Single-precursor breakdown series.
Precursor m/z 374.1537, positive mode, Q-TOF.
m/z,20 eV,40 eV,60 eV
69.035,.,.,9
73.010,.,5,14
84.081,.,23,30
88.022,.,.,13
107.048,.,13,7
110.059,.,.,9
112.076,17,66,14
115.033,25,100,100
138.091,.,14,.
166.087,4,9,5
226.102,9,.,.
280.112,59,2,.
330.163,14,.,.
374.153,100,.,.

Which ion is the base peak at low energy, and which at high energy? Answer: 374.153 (C19H24N3O3S+) and 115.033 (C4H7N2S+), respectively.
Identify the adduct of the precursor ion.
[M+H]+
Major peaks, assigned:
330.163 C18H24N3OS+, 280.112 C13H18N3O2S+, 138.091 C8H12NO+, 115.033 C4H7N2S+, 112.076 C6H10NO+, 107.048 C7H7O+, 84.081 C5H10N+
Q: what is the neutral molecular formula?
C19H23N3O3S
Best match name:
N-(5-methyl-1,3-thiazol-2-yl)-1-(3-phenoxypropanoyl)piperidine-4-carboxamide
Write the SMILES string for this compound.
Cc1cnc(NC(=O)C2CCN(C(=O)CCOc3ccccc3)CC2)s1
